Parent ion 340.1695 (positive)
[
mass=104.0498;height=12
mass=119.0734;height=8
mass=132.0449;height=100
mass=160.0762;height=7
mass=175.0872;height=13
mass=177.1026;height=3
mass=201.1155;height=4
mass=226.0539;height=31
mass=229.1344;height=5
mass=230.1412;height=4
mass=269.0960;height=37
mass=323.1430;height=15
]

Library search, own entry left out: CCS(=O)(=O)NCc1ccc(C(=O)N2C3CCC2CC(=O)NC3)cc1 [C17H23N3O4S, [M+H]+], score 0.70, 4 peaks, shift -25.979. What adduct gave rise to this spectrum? [M+H]+. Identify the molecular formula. C16H25N3O3S. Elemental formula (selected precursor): C16H26N3O3S+. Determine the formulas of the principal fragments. 269.0960 C12H17N2O3S+, 226.0539 C10H12NO3S+, 132.0449 C8H6NO+. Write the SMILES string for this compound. CCS(=O)(=O)NCc1ccc(C(=O)N2CCNC(C)(C)C2)cc1. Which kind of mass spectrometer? Bruker timsTOF Pro 2. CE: 40 eV. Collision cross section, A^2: 184.2.
